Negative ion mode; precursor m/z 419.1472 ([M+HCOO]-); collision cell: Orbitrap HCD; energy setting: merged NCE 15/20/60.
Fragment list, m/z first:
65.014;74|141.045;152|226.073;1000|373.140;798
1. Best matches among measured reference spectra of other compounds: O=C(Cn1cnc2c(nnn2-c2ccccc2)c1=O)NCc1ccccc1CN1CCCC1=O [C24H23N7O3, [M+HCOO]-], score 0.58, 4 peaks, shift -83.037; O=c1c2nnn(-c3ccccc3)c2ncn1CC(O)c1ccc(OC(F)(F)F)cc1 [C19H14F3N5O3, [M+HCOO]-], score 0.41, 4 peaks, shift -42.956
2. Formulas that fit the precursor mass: C20H18N6O2 (-0.3 ppm), C13H28Cl2N4O4 (+0.6 ppm), C15H18F4N6O (+3.1 ppm); 51 CHNOPSFCl formulas within 5 ppm
3. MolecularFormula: C20H18N6O2
4. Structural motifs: amide, benzene ring, pyrazole, pyrimidine
5. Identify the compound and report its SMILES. NC(=O)CC(Nc1nc2c(cnn2-c2ccccc2)c(=O)[nH]1)c1ccccc1
